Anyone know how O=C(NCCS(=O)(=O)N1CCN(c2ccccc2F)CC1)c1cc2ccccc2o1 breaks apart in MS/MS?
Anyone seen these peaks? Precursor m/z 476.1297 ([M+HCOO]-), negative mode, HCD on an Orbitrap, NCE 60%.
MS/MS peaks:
64.9697 (100) HO2S-
63.9619 (42) O2S-
243.0608 (16) C10H12FN2O2S-
44.9977 (14)
120.0120 (8) C3H6NO2S-
41.9980 (2) CNO-
